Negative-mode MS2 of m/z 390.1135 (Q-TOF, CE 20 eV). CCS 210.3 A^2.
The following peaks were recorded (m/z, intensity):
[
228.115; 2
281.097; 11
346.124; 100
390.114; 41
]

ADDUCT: [M-H]-
CANDIDATE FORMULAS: C13H20Cl2FN9 (+1.3 ppm), C18H21N3O5S (+1.5 ppm), C13H28Cl2N3O4P (+3.4 ppm), C11H24ClFN5O5P (+5.2 ppm), C11H21F3N5O5P (-6.3 ppm); 133 CHNOPSFCl formulas within 10 ppm
FORMULA: C18H21N3O5S
PRECURSOR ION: C18H20N3O5S-
NAME: 1-{4-[(1,1-dioxo-1lambda6-thiolan-3-yl)(ethyl)carbamoyl]phenyl}-5-methyl-1H-pyrazole-4-carboxylic acid
SMILES: CCN(C(=O)c1ccc(-n2ncc(C(=O)O)c2C)cc1)C1CCS(=O)(=O)C1
